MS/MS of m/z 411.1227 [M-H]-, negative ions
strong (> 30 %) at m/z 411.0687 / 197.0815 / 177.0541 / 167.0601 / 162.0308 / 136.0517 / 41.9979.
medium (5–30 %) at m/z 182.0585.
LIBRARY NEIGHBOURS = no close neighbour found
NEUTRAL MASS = 412.1302
FORMULA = C21H21ClN4O3
SMILES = COc1ccc(CC(=O)NN=Cc2c(C)nn(-c3ccccc3)c2Cl)cc1OC
INSTRUMENT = Orbitrap ID-X
COLLISION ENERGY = NCE 30
